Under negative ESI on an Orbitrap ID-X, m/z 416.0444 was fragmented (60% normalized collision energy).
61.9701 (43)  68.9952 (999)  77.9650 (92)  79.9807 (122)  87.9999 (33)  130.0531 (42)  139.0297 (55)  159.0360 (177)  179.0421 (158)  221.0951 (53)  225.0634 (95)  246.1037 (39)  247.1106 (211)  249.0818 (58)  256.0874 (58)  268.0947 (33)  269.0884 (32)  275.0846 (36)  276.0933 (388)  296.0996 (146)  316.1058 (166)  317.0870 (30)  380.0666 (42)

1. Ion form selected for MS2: [M+Cl]-
2. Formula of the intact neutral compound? C17H14F3N3O2S
3. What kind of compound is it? Azoles / Pyrazoles
4. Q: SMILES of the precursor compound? Cc1ccc(-c2cc(C(F)(F)F)nn2-c2ccc(S(N)(=O)=O)cc2)cc1
5. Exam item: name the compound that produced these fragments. celecoxib
